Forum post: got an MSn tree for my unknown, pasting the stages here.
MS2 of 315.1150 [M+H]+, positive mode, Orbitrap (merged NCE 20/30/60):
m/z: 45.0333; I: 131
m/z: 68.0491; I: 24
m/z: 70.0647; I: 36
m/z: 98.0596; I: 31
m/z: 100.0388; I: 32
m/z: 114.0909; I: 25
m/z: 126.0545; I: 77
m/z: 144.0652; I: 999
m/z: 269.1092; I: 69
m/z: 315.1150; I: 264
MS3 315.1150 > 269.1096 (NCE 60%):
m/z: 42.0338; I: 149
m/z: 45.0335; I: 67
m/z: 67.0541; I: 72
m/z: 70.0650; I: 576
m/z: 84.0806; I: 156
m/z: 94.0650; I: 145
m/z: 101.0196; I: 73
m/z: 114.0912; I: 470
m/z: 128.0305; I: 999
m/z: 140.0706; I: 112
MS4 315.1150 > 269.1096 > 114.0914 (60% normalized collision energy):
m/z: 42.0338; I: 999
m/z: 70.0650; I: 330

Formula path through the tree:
C14H17F2N2O4+ -(CH2O2)-> C13H15F2N2O2+ -(C7H3F2NO)-> C6H12NO+
1. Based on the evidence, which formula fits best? C14H16F2N2O4
2. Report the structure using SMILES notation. c1(F)cc(F)ccc1NC(=O)CC(C(=O)O)N1CCOCC1
